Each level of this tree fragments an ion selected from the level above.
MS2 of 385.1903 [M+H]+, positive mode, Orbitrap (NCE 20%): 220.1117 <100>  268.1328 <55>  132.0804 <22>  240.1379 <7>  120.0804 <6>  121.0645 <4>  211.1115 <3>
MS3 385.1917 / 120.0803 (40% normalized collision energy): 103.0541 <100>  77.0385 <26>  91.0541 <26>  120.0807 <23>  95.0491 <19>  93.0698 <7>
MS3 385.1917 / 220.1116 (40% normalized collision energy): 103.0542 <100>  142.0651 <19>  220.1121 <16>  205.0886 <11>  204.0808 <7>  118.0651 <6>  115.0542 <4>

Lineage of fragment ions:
C25H25N2O2+, minus C17H15NO2 gives C8H10N+
C25H25N2O2+, minus C9H11NO2 gives C16H14N+
Provide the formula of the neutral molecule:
C25H24N2O2
What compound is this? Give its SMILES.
Cc1ccc(OCC(=O)NCC(c2ccccc2)c2c[nH]c3ccccc23)cc1
